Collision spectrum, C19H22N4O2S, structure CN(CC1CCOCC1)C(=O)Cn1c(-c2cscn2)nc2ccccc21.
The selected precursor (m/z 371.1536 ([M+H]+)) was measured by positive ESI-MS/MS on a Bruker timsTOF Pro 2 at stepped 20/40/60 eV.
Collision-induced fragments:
- MAJOR: 214.044 [C11H8N3S+]; 371.155 [C19H23N4O2S+]
- MODERATE: 187.033; 242.039 [C12H8N3OS+]
- MINOR: 97.066 [C6H9O+]; 129.046 [C8H5N2+]; 143.061 [C9H7N2+]; 170.072 [C10H8N3+]
CCS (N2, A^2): 188.7
